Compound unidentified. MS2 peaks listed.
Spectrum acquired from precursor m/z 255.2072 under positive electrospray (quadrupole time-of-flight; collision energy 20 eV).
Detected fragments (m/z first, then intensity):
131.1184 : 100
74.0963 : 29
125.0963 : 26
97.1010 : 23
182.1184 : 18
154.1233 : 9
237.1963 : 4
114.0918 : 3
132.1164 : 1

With [M+H]+ as the ion type, we get M = 255.2072 - 1.0073 = 254.1999.
Mass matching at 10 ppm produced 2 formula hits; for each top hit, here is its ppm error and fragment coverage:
C14H26N2O2 +1.9 ppm, 89%
C7H23FN8O +8.0 ppm, 60%
The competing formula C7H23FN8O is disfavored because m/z 182.1184, explained by C14H26N2O2 as C10H16NO2+, is not a subformula ion of it.
Fragments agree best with C14H26N2O2, which has 3 rings plus double bonds and a +1.9 ppm error.
With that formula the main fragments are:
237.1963 C14H25N2O+, loss of water (H2O)
182.1184 C10H16NO2+, loss of C4H11N
154.1233 C9H16NO+, loss of C5H11NO
131.1184 C6H15N2O+, loss of C8H12O
125.0963 C8H13O+, loss of C6H14N2O
114.0918 C6H12NO+, loss of C8H15NO
97.1010 C7H13+, loss of C7H14N2O2
74.0963 C4H12N+, loss of C10H15NO2
Bond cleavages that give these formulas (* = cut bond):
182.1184 *C(=O)CNC(=O)CC1CCCCC1
154.1233 *CNC(=O)CC1CCCCC1
131.1184 *NCC(=O)NCC(C)C
125.0963 *C(=O)CC1CCCCC1
Top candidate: 2-(2-cyclohexylacetamido)-N-(2-methylpropyl)acetamide, C14H26N2O2, SMILES CC(C)CNC(=O)CNC(=O)CC1CCCCC1
